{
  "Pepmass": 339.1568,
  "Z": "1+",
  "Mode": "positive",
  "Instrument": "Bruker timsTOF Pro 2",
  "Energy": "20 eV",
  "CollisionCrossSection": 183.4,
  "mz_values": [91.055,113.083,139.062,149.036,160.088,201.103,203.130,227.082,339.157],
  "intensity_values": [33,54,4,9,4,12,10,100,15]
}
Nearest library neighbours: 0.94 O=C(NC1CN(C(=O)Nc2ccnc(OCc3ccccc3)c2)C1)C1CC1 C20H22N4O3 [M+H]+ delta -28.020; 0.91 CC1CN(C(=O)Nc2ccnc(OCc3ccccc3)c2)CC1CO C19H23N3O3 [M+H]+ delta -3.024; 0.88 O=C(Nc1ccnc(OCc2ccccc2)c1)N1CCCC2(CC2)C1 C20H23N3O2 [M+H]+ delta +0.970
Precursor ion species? [M+H]+
Anyone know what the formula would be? C17H18N6O2
Class-specific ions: 91.055 = benzyl/tropylium
Output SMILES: CN(Cc1nnc[nH]1)C(=O)Nc1ccnc(OCc2ccccc2)c1
